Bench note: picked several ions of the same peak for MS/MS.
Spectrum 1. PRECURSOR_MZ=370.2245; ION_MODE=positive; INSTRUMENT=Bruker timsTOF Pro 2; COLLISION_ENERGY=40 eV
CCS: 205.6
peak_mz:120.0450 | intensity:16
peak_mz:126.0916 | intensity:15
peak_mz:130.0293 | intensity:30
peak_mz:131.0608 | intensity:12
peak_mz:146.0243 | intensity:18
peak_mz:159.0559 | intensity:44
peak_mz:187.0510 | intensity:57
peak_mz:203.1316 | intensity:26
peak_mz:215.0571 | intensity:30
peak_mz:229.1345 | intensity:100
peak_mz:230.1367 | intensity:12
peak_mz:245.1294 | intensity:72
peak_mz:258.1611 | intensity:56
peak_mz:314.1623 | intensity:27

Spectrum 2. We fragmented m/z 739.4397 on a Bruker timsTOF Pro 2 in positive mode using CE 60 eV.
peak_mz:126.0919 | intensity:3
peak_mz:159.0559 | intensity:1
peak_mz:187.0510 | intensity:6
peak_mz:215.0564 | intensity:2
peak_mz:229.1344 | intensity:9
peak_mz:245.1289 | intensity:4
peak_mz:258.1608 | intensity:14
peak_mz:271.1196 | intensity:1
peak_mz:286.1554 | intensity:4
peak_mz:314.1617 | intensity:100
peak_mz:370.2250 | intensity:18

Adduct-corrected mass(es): 369.2172 from 370.2245 as [M+H]+; 369.2162 from 739.4397 as [2M+H]+.
FORMULA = C20H27N5O2
FRAGMENTS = from the [M+H]+ precursor, 245.1294 C14H17N2O2+; 229.1345 C14H17N2O+; 215.0571 C10H7N4O2+; 187.0510 C10H7N2O2+; 159.0559 C9H7N2O+
SMILES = C(=O)(Nc1ccc(C(=O)N2CCCCCC2)cc1)c1cn(C(C)(C)C)nn1
NAME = N-[4-(azepane-1-carbonyl)phenyl]-1-tert-butyl-1H-1,2,3-triazole-4-carboxamide
